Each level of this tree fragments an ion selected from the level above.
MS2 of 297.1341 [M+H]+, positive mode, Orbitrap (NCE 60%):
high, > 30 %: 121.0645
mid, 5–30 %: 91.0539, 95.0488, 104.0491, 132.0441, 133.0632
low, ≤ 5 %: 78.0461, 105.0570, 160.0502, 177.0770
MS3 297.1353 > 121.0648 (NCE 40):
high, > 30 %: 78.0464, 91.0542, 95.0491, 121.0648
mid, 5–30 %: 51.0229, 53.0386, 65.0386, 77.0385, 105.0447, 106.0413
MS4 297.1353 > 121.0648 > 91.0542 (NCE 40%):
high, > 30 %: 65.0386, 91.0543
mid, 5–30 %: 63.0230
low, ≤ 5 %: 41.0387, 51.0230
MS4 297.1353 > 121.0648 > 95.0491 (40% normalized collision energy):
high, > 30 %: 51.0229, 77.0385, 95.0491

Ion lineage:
C16H17N4O2+ -(C8H8N4O)-> C8H9O+ -(CH2O)-> C7H7+
C16H17N4O2+ -(C8H8N4O)-> C8H9O+ -(C2H2)-> C6H7O+
Which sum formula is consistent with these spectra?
C16H16N4O2
Substance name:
N-[(4-METHOXYPHENYL)METHYL]-1-METHYL-1H-1,2,3-BENZOTRIAZOLE-5-CARBOXAMIDE
Resolved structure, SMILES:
COc1ccc(CNC(=O)c2ccc3c(c2)nnn3C)cc1
